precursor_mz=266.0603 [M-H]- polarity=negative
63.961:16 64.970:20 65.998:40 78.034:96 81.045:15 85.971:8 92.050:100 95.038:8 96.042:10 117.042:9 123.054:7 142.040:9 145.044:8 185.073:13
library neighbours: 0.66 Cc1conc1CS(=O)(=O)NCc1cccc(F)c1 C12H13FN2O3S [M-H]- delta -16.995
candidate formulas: C11H13N3O3S (-0.7 ppm), C6H14ClN7OS (+2.5 ppm), C9H10FN7S (-10.0 ppm); 29 CHNOPSFCl formulas within 10 ppm
formula: C11H13N3O3S
precursor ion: C11H12N3O3S-
smiles: Cc1noc(C)c1S(=O)(=O)NCc1ccncc1
instrument: Bruker timsTOF Pro 2
collision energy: 60 eV
ccs: 157.2
